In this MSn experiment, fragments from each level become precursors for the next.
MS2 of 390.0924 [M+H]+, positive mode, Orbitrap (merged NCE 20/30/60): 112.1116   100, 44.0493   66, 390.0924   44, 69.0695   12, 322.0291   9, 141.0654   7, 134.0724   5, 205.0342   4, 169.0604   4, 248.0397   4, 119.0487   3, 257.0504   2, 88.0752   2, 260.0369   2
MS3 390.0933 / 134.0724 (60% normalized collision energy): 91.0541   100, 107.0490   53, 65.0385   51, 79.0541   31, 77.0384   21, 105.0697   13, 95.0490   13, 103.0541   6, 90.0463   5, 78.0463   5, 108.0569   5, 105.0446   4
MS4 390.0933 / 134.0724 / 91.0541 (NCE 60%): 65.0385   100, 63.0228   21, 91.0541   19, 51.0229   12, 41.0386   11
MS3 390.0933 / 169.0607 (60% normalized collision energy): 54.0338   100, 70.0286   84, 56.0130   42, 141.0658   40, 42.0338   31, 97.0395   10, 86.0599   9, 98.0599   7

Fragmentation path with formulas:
C16H25INO2+, minus C7H15INO gives C9H10O+, minus C2H3O gives C7H7+
Formula	C16H24INO2
Smiles	Cc1ccc(OCCOCCNC2CCCC2)c(I)c1
